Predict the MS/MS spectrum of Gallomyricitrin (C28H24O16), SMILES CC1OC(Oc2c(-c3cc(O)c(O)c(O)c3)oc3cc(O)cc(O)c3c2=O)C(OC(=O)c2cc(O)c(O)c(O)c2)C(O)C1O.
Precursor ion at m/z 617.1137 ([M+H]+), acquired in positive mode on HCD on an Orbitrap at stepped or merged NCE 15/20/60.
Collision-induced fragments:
153.0183	999	C7H5O4+
281.0664	589	C13H13O7+
299.0770	432	C13H15O8+
207.0293	109	C10H7O5+
263.0554	79	C13H11O6+
219.0658	79	C12H11O4+
143.0339	56	C6H7O4+
79.0176	27	C5H3O+
125.0232	24	C6H5O3+
83.0490	21	C5H7O+
179.0344	21	C9H7O4+
221.0450	21	C11H9O5+
111.0440	21	C6H7O2+
